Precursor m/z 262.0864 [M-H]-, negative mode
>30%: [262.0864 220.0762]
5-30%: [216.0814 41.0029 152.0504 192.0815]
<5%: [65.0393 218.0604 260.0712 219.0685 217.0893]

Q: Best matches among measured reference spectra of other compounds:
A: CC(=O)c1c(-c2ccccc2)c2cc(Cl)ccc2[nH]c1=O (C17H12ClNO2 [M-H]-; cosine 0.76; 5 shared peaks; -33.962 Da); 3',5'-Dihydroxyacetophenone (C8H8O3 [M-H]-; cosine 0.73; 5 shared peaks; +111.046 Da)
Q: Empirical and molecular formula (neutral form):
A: C17H13NO2
Q: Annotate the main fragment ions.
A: 216.0814 C16H10N-; 152.0504 C11H6N-; 65.0393 C5H5-
Q: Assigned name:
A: RV01
Q: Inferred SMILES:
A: Oc1cc(O)cc(C=Cc2ccnc3ccccc23)c1
Q: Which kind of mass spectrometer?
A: Orbitrap ID-X, MSn scans merged into one pseudo-MS2
Q: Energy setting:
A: NCE 20/40/45/60 merged
